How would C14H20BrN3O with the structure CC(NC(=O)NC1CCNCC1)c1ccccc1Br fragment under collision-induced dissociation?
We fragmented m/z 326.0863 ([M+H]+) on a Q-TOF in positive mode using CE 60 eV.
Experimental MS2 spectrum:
strong (>30%): 104.0624 84.0810 103.0547
medium (5-30%): 77.0391 78.0467 182.9817
weak (<5%): 127.0874 82.0654 67.0543 101.1087
Collision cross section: 166.6
